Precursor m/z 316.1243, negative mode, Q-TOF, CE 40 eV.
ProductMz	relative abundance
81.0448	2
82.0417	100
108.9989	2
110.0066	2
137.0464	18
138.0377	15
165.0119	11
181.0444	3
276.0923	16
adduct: [M-H]-
formula: C15H19N5OS
smiles: CCSc1ccc(C(=O)NCCc2nncn2C2CC2)cn1
